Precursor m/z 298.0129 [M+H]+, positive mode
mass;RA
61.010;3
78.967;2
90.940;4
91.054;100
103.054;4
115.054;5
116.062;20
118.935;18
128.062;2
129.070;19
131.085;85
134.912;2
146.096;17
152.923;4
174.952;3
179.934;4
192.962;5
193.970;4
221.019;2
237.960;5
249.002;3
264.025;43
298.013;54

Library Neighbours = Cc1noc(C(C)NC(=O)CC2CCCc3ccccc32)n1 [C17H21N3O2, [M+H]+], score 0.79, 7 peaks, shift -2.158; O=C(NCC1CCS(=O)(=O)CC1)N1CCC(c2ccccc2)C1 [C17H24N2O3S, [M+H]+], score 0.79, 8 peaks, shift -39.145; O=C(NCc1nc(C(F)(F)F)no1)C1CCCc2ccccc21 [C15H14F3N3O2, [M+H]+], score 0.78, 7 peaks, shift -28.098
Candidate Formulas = C12H4N5O3P (+1.5 ppm), C5H14Cl2FN5S2 (+1.5 ppm), C13H3F4NO3 (+2.4 ppm), C13H12ClNOS2 (+2.5 ppm), C6H14F2NO4PS2 (-4.6 ppm); 29 CHNOPSFCl formulas within 5 ppm
Formula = C13H12ClNOS2
Fragments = 179.934 C4H3ClNOS2+; 152.923 C3H2ClOS2+; 146.096 C10H12N+; 131.085 C10H11+; 129.070 C10H9+; 116.062 C9H8+; 115.054 C9H7+; 91.054 C7H7+
Smiles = CC1c2ccccc2CCN1c1ssc(=O)c1Cl
Instrument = Orbitrap ID-X
Collision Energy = NCE 20/30/60 merged
